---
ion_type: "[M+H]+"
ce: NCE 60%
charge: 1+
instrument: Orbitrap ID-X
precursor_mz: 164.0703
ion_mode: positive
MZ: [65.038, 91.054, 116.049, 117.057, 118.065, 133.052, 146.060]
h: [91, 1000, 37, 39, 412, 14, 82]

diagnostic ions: 91.054 = benzyl/tropylium
formula: C9H9NO2
smiles: O=C(O)c1cccc2c1NCC2
